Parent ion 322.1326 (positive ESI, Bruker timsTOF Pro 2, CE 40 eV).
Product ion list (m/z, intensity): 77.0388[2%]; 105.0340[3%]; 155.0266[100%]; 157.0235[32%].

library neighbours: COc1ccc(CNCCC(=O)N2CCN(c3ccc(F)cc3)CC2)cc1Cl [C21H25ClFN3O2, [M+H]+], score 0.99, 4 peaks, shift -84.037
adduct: [M+H]+
formula: C16H20ClN3O2
fragments: 155.0266 C8H8ClO+, 105.0340 C7H5O+
smiles: COc1ccc(CN2CC(OC)CC2c2ncc[nH]2)cc1Cl
